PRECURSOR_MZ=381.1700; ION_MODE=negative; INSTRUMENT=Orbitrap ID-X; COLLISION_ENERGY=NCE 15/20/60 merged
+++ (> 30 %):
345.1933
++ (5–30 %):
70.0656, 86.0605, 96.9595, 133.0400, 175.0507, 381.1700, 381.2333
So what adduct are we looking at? [M+Cl]-. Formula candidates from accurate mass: C18H26N4O3 (+0.3 ppm), C13H29F3N4OS (-2.4 ppm), C14H30F3N2O2P (+2.6 ppm), C12H27N8O2P (+3.3 ppm), C11H23FN10O2 (+4.8 ppm); 17 CHNOPSFCl formulas within 5 ppm. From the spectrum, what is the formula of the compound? C18H26N4O3. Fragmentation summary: 345.1933 C18H25N4O3-, 175.0507 C9H7N2O2-, 86.0605 C4H8NO-. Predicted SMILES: C1CCN(C(=O)C(C)C)CCN1C(=O)Nc1cccc(NC(C)=O)c1.
